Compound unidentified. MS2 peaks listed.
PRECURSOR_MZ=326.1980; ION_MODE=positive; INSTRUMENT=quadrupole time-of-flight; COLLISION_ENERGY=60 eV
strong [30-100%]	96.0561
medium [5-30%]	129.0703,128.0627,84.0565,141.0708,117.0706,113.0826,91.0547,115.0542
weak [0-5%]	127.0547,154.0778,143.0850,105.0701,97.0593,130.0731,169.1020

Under [M+H]+, neutral M equals 326.1980 - 1.0073 = 325.1907 Da.
22 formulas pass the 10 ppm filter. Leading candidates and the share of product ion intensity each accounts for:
C18H23N5O +1.4 ppm, 99%
C15H24FN5O2 -2.1 ppm, 91%
C16H28N3O2P -3.7 ppm, 91%
Most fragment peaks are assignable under C18H23N5O, so it is kept (+1.4 ppm, RDBE 10).
Assigned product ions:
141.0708 C11H9+, loss of C7H15N5O
129.0703 C10H9+, loss of C8H15N5O
128.0627 C10H8+, loss of C8H16N5O
117.0706 C9H9+, loss of C9H15N5O
113.0826 C4H9N4+, loss of C14H15NO
96.0561 C4H6N3+, loss of C14H18N2O
84.0565 C3H6N3+, loss of C15H18N2O
Matched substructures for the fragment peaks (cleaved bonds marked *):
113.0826 *NCc1nc(C)n[nH]1
96.0561 *Cc1nc(C)n[nH]1
84.0565 *c1nc(C)n[nH]1
Spectrum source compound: Cc1n[nH]c(CNC(=O)NC2C3CCC2Cc2ccccc2C3)n1, C18H23N5O.
